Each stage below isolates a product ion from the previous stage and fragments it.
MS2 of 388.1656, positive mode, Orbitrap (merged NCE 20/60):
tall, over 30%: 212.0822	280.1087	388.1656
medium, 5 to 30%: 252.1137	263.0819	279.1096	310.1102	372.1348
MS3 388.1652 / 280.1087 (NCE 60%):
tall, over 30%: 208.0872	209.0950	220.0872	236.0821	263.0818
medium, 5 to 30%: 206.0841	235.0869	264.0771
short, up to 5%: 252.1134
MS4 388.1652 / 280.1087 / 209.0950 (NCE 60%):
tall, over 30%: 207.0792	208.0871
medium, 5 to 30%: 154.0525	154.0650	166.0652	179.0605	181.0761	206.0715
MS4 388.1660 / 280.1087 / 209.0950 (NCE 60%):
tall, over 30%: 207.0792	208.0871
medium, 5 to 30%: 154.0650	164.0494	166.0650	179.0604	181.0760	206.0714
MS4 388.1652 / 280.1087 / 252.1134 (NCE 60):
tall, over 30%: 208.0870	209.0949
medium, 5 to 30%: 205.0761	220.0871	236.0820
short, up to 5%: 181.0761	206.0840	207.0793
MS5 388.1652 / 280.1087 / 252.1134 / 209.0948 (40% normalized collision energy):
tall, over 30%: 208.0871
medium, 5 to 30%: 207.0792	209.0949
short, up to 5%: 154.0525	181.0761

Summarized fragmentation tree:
C23H22N3O3+, minus C7H8O gives C16H14N3O2+, minus CO gives C15H14N3O+
Q: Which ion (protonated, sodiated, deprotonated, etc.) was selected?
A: [M+H]+
Q: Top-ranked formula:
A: C23H21N3O3
Q: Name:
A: APS-2-79
Q: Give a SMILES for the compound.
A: COc1cc2ncnc(Nc3ccc(Oc4ccccc4)cc3C)c2cc1OC
